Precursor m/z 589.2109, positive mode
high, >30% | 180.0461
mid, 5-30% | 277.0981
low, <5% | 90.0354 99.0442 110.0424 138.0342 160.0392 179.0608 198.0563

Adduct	[2M+H]+
Formula	C14H15FN2O4
Smiles	CC(=O)Nc1cc(C(=O)NCC2(C(=O)O)CC2)ccc1F
Instrument	Bruker timsTOF Pro 2
Collision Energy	60 eV
Ccs	226.3
